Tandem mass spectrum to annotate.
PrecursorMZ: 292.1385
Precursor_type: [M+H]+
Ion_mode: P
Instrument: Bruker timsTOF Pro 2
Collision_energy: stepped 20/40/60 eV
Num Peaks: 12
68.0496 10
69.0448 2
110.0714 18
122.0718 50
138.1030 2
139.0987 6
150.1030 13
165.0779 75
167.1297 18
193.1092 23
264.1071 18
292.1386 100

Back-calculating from [M+H]+, 292.1385 - 1.0073 yields a neutral mass of 291.1312 Da.
Formula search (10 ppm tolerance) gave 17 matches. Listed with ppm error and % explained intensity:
C11H16F3N5O +1.8 ppm, 100%
C9H21N7S2 +4.3 ppm, 100%
C13H17N5O3 -6.6 ppm, 100%
C11H22ClN5S +9.5 ppm, 100%
Same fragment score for C11H16F3N5O and C9H21N7S2; reported formula C11H16F3N5O (error +1.8 ppm, RDBE 5).
Candidate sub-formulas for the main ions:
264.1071 C9H13F3N5O+, loss of ethylene (C2H4)
193.1092 C9H13N4O+, loss of C2H4F3N
167.1297 C8H15N4+, loss of C3H2F3NO
165.0779 C7H9N4O+, loss of C4H8F3N
150.1030 C8H12N3+, loss of C3H5F3N2O
122.0718 C6H8N3+, loss of C5H9F3N2O
110.0714 C5H8N3+, loss of C6H9F3N2O
Q: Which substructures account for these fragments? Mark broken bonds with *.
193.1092 *C(=O)NCc1nnc(C2CCC2)n1C
167.1297 *NCc1nnc(C2CCC2)n1C
150.1030 *Cc1nnc(C2CCC2)n1C
122.0718 *c1nnc(C2CCC2)n1*
The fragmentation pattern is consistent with Cn1c(CNC(=O)NCC(F)(F)F)nnc1C1CCC1, formula C11H16F3N5O.
